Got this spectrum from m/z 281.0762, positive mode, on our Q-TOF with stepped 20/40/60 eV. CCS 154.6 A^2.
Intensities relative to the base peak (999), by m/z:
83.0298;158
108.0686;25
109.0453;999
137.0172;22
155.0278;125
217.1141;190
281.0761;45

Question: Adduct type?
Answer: [M+H]+
Question: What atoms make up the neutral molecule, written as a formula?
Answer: C13H13FN2O2S
Question: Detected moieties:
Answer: aniline nitrogen, sulfonamide, benzene ring, pyridine, aryl fluoride
Question: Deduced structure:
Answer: Cc1cccnc1NS(=O)(=O)Cc1cccc(F)c1
